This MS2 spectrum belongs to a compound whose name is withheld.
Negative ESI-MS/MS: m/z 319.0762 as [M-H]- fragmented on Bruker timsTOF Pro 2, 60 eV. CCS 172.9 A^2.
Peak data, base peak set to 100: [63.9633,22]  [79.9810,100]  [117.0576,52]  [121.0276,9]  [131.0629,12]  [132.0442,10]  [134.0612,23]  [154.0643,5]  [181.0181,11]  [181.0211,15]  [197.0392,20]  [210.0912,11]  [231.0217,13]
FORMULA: C15H16N2O4S
GROUPS: amide, sulfonamide, benzene ring, furan
SMILES: CCc1ccc(C(=O)N2CCc3ccc(S(N)(=O)=O)cc32)o1
